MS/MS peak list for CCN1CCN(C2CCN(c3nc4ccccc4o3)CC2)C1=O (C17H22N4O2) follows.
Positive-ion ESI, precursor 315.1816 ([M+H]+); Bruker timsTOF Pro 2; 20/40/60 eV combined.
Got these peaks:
'315.1824','100' <C17H23N4O2+>
'201.1028','30' <C12H13N2O+>
'181.1339','6' <C10H17N2O+>
'173.0714','19' <C10H9N2O+>
'153.1028','14' <C8H13N2O+>
'147.0559','88' <C8H7N2O+>
'135.0558','3' <C7H7N2O+>
'133.0503','3'
'120.0444','3' <C7H6NO+>
'119.0369','3'
'115.0870','5' <C5H11N2O+>
'93.0337','3' <C6H5O+>
'77.0388','5' <C6H5+>
CCS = 170.4
